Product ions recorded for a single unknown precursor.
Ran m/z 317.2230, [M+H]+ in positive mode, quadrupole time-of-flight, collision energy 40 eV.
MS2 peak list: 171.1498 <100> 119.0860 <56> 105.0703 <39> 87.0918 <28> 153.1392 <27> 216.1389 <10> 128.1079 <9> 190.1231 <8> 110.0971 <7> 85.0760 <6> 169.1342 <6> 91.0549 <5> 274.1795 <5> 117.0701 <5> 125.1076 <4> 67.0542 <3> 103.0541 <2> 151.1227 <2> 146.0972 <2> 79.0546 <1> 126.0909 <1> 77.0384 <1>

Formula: C19H28N2O2
Smiles: Cc1cccc(CCC(=O)N2CCN(C3CCCC3O)CC2)c1
